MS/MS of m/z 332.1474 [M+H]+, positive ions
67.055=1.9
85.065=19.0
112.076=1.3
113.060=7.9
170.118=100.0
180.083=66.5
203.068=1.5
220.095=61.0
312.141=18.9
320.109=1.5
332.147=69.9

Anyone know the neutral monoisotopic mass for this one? 331.1395
Elemental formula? C16H20F3NO3
What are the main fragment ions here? 312.141 C16H20F2NO3+; 220.095 C10H13F3NO+; 170.118 C9H16NO2+; 113.060 C6H9O2+; 85.065 C5H9O+
Any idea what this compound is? N-{1-[2-(trifluoromethyl)phenoxy]propan-2-yl}oxane-4-carboxamide
Enter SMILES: CC(COc1ccccc1C(F)(F)F)NC(=O)C1CCOCC1
Which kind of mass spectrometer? Bruker timsTOF Pro 2
Energy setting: 20 eV
CCS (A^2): 169.8
